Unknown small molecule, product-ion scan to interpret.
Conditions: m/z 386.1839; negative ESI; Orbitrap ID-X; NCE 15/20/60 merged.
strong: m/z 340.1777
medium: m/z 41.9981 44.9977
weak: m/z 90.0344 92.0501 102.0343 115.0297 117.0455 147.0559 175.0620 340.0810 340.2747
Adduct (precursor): [M+HCOO]-
Neutral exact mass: 341.1852
Assignment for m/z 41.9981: CNO-
Neutral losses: CH2O2 (formic acid from the adduct) to 340.1777
Give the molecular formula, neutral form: C18H23N5O2
Equivalents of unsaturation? 10
Putative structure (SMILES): Cn1nnc2cc(C(=O)NC3CC(=O)N(C4CCCCC4)C3)ccc21
